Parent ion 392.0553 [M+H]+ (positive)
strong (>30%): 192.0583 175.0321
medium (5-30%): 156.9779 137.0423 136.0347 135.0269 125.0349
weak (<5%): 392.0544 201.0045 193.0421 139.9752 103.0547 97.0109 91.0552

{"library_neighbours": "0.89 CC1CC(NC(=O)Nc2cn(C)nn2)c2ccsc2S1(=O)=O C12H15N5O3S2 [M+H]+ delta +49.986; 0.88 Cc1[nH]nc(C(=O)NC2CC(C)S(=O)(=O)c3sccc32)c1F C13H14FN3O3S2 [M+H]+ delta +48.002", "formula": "C14H15F2N3O4S2", "smiles": "CC1CC(NC(=O)c2cc(OC(F)F)n(C)n2)c2ccsc2S1(=O)=O", "instrument": "Bruker timsTOF Pro 2", "collision_energy": "20/40/60 eV combined", "ccs": "181.6"}
